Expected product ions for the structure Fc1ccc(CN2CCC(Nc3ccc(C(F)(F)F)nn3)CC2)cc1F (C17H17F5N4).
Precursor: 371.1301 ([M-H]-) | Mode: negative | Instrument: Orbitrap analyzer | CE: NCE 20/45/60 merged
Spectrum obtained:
<pre>
[68.9954,7] "CF3-"
[77.0143,3] "C4HN2-"
[94.0096,7]
[113.0206,4] "C6H3F2-"
[114.0159,2] "C5H2F2N-"
[127.0363,3] "C7H5F2-"
[148.0253,2] "C5H3F3N2-"
[162.0283,20] "C5H3F3N3-"
[371.1284,100] "C17H16F5N4-"
</pre>
